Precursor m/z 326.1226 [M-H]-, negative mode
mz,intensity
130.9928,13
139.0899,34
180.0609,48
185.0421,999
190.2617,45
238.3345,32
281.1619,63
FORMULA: C19H21NO2S
FRAGMENTS: 185.0421 C12H9S-
SMILES: C=CCC(CO)CNC(=O)c1cc2c(s1)-c1ccccc1CC2
INSTRUMENT: Bruker timsTOF Pro 2
COLLISION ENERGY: stepped 20/40/60 eV
CCS: 195.4
